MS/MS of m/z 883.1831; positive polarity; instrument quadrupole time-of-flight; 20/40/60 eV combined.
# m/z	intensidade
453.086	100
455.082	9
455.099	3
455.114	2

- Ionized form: [2M+Na]+
- What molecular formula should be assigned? C21H20Cl2N4O2
- What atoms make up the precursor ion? C42H40Cl4N8NaO4+
- Fragmentation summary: 453.086 C21H20Cl2N4NaO2+
